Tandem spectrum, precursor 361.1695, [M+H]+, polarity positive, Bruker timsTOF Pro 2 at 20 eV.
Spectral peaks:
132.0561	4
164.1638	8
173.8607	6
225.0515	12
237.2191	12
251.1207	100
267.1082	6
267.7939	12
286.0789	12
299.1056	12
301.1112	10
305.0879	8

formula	C18H24N4O2S
smiles	CN1CCN(C(=O)C(C)(C)c2cccs2)CC1c1nc(C2CC2)no1
